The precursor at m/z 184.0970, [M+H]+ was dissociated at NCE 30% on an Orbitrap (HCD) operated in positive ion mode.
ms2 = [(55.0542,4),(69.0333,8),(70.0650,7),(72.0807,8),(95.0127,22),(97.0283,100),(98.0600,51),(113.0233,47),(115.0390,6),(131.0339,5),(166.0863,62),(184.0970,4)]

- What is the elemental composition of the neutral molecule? C9H13NO3
- Title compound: 1-(pyrrolidine-1-carbonyl)cyclopropane-1-carboxylic acid
- Annotation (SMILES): C(=O)(O)C1(C(=O)N2CCCC2)CC1
